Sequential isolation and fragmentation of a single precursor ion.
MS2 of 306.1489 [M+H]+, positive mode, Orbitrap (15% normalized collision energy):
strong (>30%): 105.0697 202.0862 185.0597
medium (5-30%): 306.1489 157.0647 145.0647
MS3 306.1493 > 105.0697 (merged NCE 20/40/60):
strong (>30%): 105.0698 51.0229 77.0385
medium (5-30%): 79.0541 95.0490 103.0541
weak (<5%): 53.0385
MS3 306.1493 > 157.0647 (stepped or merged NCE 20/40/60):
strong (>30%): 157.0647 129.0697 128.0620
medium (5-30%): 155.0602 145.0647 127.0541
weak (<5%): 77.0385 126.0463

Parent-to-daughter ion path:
C20H20NO2+ -(C12H11NO2)-> C8H9+
C20H20NO2+ -(C9H11NO)-> C11H9O+
formula	C20H19NO2
smiles	CC(NC(=O)COc1cccc2ccccc12)c1ccccc1
